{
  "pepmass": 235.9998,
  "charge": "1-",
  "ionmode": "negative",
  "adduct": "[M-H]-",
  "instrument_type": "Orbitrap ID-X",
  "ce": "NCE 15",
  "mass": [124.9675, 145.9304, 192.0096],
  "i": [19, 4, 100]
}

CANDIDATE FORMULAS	C8H6F3NO2S (-0.2 ppm), C7H9Cl2N3O2 (-0.4 ppm), C5H5ClFN5O3 (+2.5 ppm); 7 CHNOPSFCl formulas within 5 ppm
FORMULA	C8H6F3NO2S
FRAGMENTS	192.0096 C7H5F3NS-
RDBE	5
SMILES	O=C(O)c1sc(C2CC2)nc1C(F)(F)F
